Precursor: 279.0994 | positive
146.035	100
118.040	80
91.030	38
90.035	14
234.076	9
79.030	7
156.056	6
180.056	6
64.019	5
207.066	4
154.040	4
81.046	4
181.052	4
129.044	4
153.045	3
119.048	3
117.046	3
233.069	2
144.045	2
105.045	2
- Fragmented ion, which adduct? [M+H]+
- Which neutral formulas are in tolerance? C14H10N6O (+1.9 ppm), C13H15ClN4O (-4.7 ppm), C11H16F2N2O2S (+7.4 ppm), C10H16ClFN4O2 (-8.8 ppm); 34 CHNOPSFCl formulas within 10 ppm
- Formula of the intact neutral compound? C14H10N6O
- Hydrogen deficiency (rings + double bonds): 13
- Translate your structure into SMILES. O=C(Nc1cccc2cn[nH]c12)c1cnn2cccnc12
- Instrument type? Bruker timsTOF Pro 2
- Collision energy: 60 eV
- CCS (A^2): 158.4
